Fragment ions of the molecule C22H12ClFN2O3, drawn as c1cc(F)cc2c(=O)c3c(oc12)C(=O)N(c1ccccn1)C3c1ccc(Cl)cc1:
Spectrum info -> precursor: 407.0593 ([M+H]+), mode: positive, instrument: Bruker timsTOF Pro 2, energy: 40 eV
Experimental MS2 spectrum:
strong (>30%): 267.0578 295.0520
medium (5-30%): 78.0334 121.0409 157.0390 241.0539 268.0570 269.0481 285.0112 379.0637 407.0613
weak (<5%): 125.0594 196.0686 206.0836 215.0378 287.0247 351.0665
CCS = 191.5
